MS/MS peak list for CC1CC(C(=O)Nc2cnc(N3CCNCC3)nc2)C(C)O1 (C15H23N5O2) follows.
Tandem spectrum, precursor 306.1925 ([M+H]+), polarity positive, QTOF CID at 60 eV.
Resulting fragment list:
INTERMEDIATE [5–30 %] | 81.045 [C4H5N2+]	108.057 [C5H6N3+]	110.072	120.021 [C5H2N3O+]	121.041	121.052 [C5H5N4+]	122.038	136.052 [C6H6N3O+]	137.048 [C5H5N4O+]	137.083 [C6H9N4+]	189.077 [C9H9N4O+]
DOMINANT [> 30 %] | 163.062 [C7H7N4O+]
